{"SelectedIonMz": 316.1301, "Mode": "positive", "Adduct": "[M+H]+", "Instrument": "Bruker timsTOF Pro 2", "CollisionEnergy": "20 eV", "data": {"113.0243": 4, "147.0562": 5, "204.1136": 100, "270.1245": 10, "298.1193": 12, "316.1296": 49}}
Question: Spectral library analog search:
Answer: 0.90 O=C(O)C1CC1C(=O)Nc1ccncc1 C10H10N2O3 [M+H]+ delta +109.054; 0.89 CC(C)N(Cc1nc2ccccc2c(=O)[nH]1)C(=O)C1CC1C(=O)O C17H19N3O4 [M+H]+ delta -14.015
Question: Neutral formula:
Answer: C16H17N3O4
Question: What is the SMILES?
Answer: CCN(Cc1nc2ccccc2c(=O)[nH]1)C(=O)C1CC1C(=O)O
Question: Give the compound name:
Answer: 2-{ethyl[(4-oxo-3,4-dihydroquinazolin-2-yl)methyl]carbamoyl}cyclopropane-1-carboxylic acid
